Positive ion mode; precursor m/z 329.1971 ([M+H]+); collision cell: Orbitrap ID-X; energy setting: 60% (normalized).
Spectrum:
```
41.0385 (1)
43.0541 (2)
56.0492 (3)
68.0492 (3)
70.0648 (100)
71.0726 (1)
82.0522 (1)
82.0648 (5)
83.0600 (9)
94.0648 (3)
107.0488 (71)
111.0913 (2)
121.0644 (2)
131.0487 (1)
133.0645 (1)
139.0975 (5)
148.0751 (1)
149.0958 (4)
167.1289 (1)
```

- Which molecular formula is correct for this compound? C18H24N4O2
- Assigned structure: CCCOc1ccc(CCC(=O)N2CCC(n3ccnn3)C2)cc1
